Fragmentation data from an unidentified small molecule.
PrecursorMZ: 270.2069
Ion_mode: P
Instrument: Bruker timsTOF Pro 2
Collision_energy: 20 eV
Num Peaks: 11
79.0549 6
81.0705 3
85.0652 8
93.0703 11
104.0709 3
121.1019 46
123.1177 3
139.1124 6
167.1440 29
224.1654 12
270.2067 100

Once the [M+H]+ adduct is accounted for, M = 270.2069 - 1.0073 = 269.1996 Da.
Tolerance 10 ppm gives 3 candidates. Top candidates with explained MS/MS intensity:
C15H27NO3 +2.0 ppm, 100%
C13H24FN5 -7.2 ppm, 55%
C8H24FN7O2 +7.7 ppm, 48%
For C15H27NO3, m/z 167.1440 corresponds to C11H19O+; C13H24FN5 offers no such fragment.
Selected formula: C15H27NO3 (error +2.0 ppm, RDBE 3).
Key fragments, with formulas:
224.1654 C13H22NO2+, loss of ethanol (C2H6O)
167.1440 C11H19O+, loss of C4H9NO2
121.1019 C9H13+, loss of C6H15NO3
93.0703 C7H9+, loss of C8H19NO3
85.0652 C5H9O+, loss of C10H19NO2
Identity: 3-({3-ethoxyspiro[3.5]nonan-1-yl}(methyl)amino)propanoic acid, C15H27NO3, structure CCOC1CC(N(C)CCC(=O)O)C12CCCCC2.
